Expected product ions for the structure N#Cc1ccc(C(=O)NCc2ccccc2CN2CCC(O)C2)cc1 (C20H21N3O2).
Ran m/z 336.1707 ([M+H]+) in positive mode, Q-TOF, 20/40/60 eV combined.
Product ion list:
75.0233(3);88.0760(3);102.0343(51);105.0704(6);118.0656(15);130.0294(100);190.1233(2);249.1030(13);336.1715(72)
